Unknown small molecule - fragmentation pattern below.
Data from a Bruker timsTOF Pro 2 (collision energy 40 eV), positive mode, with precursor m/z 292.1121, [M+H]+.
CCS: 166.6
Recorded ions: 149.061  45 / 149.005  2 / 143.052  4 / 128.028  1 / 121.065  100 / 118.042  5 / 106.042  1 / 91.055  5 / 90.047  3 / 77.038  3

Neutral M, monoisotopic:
291.1041
Which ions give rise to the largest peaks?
149.061 C9H9O2+; 121.065 C8H9O+; 91.055 C7H7+
Which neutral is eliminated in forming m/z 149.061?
C5H9N3S
What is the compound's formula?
C14H17N3O2S
Unsaturation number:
8
Enter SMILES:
C(Sc1nc(C(C)C)n[nH]1)c1ccc(C(=O)OC)cc1
